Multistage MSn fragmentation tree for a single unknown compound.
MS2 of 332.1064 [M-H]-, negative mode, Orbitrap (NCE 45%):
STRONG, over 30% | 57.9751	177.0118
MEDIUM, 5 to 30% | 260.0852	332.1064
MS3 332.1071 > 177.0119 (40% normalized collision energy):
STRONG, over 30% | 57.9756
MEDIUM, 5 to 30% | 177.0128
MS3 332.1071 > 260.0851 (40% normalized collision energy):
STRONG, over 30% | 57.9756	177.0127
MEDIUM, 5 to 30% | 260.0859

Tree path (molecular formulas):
C16H18N3O3S- -(C8H13NO2)-> C8H5N2OS-
C16H18N3O3S- -(C3H4O2)-> C13H14N3OS-
Formula	C16H19N3O3S
Smiles	CCOC(=O)N1CCC(n2c(=S)[nH]c3ccccc3c2=O)CC1
